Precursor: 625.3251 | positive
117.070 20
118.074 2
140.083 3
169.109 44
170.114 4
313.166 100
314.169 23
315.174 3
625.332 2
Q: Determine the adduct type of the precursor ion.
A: [2M+H]+
Q: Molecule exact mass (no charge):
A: 312.1586
Q: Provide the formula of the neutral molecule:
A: C17H20N4O2
Q: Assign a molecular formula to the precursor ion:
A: C34H41N8O4+
Q: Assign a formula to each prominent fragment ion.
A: 313.166 C17H21N4O2+; 169.109 C7H13N4O+; 117.070 C9H9+
Q: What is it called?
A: 5-[1-(2,3-dihydro-1H-indene-2-carbonyl)piperidin-3-yl]-2,3-dihydro-1H-1,2,4-triazol-3-one
Q: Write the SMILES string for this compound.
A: O=C(C1Cc2ccccc2C1)N1CCCC(c2nc(=O)[nH][nH]2)C1
Q: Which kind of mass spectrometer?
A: Bruker timsTOF Pro 2
Q: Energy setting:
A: 20/40/60 eV combined
Q: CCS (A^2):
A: 233.8
